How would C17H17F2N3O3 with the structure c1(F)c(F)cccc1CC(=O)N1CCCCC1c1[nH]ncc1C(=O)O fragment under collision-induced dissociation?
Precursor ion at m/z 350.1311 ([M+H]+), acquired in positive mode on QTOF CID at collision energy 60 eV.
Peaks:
+++, over 30%: 127.0366 [C7H5F2+]; 133.0767; 161.0718; 178.0984 | ++, 5 to 30%: 77.0392; 80.0503; 106.0660; 107.0619; 116.0503; 121.0766; 125.0350 [C5H5N2O2+]; 132.0692; 133.0401 [C7H5N2O+]; 135.0556 [C7H7N2O+]; 160.0877
